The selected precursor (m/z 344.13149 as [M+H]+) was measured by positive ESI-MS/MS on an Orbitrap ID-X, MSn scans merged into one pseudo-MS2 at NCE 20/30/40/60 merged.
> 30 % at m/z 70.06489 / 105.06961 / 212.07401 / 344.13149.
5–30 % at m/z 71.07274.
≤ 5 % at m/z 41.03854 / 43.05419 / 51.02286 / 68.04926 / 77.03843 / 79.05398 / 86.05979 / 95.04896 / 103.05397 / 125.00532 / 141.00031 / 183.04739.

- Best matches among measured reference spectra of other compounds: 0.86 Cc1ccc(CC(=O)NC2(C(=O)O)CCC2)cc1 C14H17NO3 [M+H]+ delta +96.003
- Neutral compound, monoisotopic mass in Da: 343.1242
- So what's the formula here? C19H21NO3S
- Any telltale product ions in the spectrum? 77.03843 = phenyl, 70.06489 = pyrrolinium (proline/pyrrolidine immonium)
- Enter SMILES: Cc1cccc(CC(=O)N2CCC(S(=O)(=O)c3ccccc3)C2)c1
